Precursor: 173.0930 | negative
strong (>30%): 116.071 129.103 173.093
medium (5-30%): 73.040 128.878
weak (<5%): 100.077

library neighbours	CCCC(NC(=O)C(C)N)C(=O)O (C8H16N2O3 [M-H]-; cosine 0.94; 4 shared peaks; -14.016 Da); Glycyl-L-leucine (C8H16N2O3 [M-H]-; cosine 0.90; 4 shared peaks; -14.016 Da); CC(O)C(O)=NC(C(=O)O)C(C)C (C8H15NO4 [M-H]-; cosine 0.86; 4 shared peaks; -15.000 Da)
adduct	[M-H]-
candidate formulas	C7H14N2O3 (-1.0 ppm)
formula	C7H14N2O3
neutral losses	CO2 (carbon dioxide) to 129.103
class	Organic acids and derivatives > Carboxylic acids and derivatives > Amino acids, peptides, and analogues
smiles	CC(C)C(NC(=O)CN)C(=O)O
name	Glycyl-L-valine
instrument	Orbitrap ID-X
collision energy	NCE 20%
